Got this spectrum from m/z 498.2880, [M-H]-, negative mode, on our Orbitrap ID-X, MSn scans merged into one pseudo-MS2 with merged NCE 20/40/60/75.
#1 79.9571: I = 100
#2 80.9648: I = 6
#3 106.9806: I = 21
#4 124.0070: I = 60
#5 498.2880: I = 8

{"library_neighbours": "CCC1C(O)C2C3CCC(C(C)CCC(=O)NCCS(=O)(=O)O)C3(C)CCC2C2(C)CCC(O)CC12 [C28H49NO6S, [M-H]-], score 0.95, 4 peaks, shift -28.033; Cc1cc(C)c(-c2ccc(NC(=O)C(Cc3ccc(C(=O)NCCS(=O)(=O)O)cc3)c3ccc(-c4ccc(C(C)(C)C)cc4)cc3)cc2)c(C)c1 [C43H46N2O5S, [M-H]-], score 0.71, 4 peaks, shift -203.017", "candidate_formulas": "C24H43Cl2N7 (-0.8 ppm), C22H38F5N5O2 (+1.4 ppm), C26H42FNO7 (+1.5 ppm), C26H45NO6S (-3.0 ppm); 51 CHNOPSFCl formulas within 5 ppm", "formula": "C26H45NO6S", "precursor_ion": "C26H44NO6S-", "fragments": "124.0070 C2H6NO3S-; 106.9806 C2H3O3S-; 79.9571 O3S-", "np_class": "Terpenoids / Steroids / Cholane steroids", "groups": "amide; alcohol; sulfonic acid; steroid-type tetracycle", "smiles": "CC(CCC(=O)NCCS(=O)(=O)O)C1CCC2C3C(O)CC4CC(O)CCC4(C)C3CCC12C", "main_family": "Hominidae"}
